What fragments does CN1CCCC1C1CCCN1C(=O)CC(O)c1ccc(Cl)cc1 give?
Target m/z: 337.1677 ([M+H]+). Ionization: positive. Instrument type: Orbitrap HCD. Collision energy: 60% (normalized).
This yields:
- Large, 30-100%: 84.080 [C5H10N+] 44.049 [C2H6N+] 124.112 [C8H14N+] 181.133 [C10H17N2O+]
- Medium, 5-30%: 165.010 [C9H6ClO+] 97.088 [C6H11N+] 70.065 [C4H8N+] 96.080 [C6H10N+] 110.096 [C7H12N+] 136.112 [C9H14N+] 79.054 [C6H7+] 95.085 [C7H11+]
